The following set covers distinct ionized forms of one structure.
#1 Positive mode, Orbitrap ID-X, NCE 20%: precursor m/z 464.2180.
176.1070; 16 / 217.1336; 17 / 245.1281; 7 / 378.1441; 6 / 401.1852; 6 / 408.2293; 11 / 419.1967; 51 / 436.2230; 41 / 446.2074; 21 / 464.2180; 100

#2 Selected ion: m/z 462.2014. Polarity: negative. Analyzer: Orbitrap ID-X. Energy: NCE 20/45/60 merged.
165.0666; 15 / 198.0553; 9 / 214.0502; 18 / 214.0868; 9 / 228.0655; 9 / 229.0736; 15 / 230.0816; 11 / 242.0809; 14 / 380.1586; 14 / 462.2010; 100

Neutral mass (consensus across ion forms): 463.2107 from 464.2180 as [M+H]+; 463.2087 from 462.2014 as [M-H]-
What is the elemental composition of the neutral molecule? C26H29N3O5
Major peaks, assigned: from the [M-H]- precursor, 380.1586 C21H22N3O4-; 242.0809 C14H12NO3-; 229.0736 C13H11NO3-; 214.0502 C12H8NO3-; 165.0666 C8H9N2O2-
Which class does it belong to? Benzopyrans / 1-benzopyrans
Resolved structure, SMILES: CC1(C)C=Cc2c(ccc3c2[N+]([O-])=C2C3(O)CC34NC(=O)C5(CCCN5C3=O)CC4C2(C)C)O1
Any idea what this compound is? (-)-Notoamide U
Source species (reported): Aspergillus versicolor, Aspergillus taichungensis and 2 more
